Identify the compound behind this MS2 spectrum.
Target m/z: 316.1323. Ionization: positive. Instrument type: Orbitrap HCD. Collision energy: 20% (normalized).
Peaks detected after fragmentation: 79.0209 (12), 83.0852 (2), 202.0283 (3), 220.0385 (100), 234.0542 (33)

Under [M+H]+, neutral M equals 316.1323 - 1.0073 = 315.1250 Da.
21 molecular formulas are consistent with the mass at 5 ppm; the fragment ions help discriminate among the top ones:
C11H23F2N3OS2 -0.1 ppm, 100%
C13H21N3O4S -0.8 ppm, 100%
C8H22ClN7O2S +1.9 ppm, 100%
C21H17NO2 -2.9 ppm, 92%
Candidate C13H21N3O4S preferred (-0.8 ppm, RDBE 5); candidates such as C11H23F2N3OS2 achieve the same coverage only with more heteroatom kinds.
Fragment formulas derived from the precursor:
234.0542 C7H12N3O4S+, loss of C6H10
220.0385 C6H10N3O4S+, loss of C7H12
202.0283 C6H8N3O3S+, loss of C7H14O
Give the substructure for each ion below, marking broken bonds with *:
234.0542 *N(CC)S(=O)(=O)c1cc(C(=O)OC)n[nH]1
202.0283 *C(=O)c1cc(S(=O)(=O)N(*)CC)[nH]n1
This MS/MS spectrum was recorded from CCN(C1CCCCC1)S(=O)(=O)c1cc(C(=O)OC)n[nH]1, which has the formula C13H21N3O4S.
